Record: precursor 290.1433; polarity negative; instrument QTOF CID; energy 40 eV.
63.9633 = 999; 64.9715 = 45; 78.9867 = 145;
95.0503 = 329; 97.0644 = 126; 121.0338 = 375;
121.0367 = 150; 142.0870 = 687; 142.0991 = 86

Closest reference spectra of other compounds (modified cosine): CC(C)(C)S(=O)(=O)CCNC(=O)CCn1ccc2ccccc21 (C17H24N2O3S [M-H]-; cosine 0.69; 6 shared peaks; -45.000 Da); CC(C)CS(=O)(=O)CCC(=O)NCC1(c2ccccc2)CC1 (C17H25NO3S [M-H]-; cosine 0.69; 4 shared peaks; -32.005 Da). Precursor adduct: [M-H]-. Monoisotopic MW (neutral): 291.1504. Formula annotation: C13H25NO4S. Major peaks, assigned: 142.0991 C8H14O2-; 142.0870 C7H12NO2-; 121.0338 C4H9O2S-; 97.0644 C6H9O-; 95.0503 C6H7O-; 78.9867 CH3O2S-; 64.9715 HO2S-; 63.9633 O2S-. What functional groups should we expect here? amide; sulfone; alcohol. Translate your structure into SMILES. CC(C)(C)S(=O)(=O)CCNC(=O)C1(O)CCCCC1.
